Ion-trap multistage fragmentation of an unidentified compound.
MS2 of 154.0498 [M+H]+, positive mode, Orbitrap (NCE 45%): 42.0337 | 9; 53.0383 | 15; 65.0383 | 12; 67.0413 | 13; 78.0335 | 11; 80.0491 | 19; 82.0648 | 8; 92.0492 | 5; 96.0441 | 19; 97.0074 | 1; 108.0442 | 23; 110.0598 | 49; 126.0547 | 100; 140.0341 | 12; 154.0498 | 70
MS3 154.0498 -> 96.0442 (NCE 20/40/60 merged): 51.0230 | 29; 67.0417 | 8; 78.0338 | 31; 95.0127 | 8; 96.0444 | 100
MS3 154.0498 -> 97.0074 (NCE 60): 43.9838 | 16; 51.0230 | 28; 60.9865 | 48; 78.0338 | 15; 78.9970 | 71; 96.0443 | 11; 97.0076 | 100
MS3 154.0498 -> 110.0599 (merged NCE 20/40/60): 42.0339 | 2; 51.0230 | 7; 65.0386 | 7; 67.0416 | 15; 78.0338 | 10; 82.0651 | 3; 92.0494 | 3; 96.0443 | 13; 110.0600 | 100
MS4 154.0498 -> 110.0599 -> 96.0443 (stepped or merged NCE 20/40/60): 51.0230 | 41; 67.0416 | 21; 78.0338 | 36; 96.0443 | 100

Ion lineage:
C7H8NO3+ -(C2H2O2)-> C5H6NO+
C7H8NO3+ -(CO2)-> C6H8NO+ -(CH2)-> C5H6NO+
1. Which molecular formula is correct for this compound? C7H7NO3
2. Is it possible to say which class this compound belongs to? Pyridinecarboxylic acids and derivatives
3. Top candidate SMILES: Cn1cc(C(=O)O)ccc1=O
